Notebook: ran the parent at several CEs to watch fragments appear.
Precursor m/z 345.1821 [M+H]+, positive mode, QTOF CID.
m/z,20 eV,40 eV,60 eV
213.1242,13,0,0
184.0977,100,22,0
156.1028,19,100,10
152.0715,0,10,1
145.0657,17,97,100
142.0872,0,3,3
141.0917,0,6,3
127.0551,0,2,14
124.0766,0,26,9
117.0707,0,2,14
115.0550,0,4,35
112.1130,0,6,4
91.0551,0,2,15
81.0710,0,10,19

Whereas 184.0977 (C9H14NO3+) is the most intense fragment under gentle conditions, 145.0657 (C10H9O+) prevails under harsh ones.
1. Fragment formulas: 213.1242 C10H17N2O3+; 184.0977 C9H14NO3+; 156.1028 C8H14NO2+; 145.0657 C10H9O+; 127.0551 C10H7+; 124.0766 C7H10NO+; 117.0707 C9H9+; 115.0550 C9H7+
2. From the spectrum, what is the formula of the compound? C19H24N2O4
3. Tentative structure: COC(=O)C1CCN(C(=O)NCc2oc3ccccc3c2C)CC1C
